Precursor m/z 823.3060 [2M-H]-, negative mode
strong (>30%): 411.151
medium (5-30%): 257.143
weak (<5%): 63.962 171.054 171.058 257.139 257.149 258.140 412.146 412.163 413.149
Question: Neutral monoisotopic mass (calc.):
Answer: 412.1569
Question: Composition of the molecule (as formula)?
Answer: C21H24N4O3S
Question: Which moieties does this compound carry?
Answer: amide, tertiary amine, nitrile, sulfonamide, benzene ring, piperazine
Question: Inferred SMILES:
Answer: N#Cc1ccc(NC(=O)CCN2CCN(S(=O)(=O)Cc3ccccc3)CC2)cc1
Question: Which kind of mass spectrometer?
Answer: Bruker timsTOF Pro 2
Question: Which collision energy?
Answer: 20/40/60 eV combined
Question: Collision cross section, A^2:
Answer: 280.4
